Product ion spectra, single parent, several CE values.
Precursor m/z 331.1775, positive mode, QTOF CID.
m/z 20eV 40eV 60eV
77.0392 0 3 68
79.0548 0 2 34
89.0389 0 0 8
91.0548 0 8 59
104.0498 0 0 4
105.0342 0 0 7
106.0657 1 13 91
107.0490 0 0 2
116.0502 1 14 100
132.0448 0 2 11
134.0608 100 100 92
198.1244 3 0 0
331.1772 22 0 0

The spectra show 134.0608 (C8H8NO+) as the strongest signal at low energy, with 116.0502 (C8H6N+) taking its place at high energy.
Adduct: [M+H]+
Fragments: 134.0608 C8H8NO+, 132.0448 C8H6NO+, 116.0502 C8H6N+, 106.0657 C7H8N+, 91.0548 C7H7+, 79.0548 C6H7+, 77.0392 C6H5+
Formula: C17H22N4O3
Smiles: c1cccc(C(=O)N2CCOC(c3nnc(C(C)C)o3)C2)c1NC
